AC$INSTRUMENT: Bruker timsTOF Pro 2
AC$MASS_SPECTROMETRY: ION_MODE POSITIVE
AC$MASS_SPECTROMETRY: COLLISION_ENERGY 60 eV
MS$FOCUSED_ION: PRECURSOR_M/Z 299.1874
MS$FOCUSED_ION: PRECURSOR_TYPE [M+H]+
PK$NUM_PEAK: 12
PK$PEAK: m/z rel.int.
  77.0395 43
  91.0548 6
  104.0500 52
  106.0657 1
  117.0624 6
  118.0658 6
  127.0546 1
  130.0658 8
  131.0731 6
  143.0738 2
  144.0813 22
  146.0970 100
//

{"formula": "C17H22N4O", "smiles": "c1(N2CCCC2C(=O)Nc2ccn(C(C)C)n2)ccccc1"}
